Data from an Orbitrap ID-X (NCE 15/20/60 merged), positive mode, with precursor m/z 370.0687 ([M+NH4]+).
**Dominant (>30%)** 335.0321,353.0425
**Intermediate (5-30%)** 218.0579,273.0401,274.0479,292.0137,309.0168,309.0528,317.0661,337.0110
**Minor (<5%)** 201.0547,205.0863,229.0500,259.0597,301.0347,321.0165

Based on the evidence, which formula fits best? C16H13ClO7
Top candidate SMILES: COC1=C(Cl)C(C)(O)c2c(oc(=O)c3c(O)cc(OC)cc23)C1=O
What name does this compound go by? (1R)-2-chloro-1,7-dihydroxy-3,9-dimethoxy-1-methylbenzo[c]chromene-4,6-dione
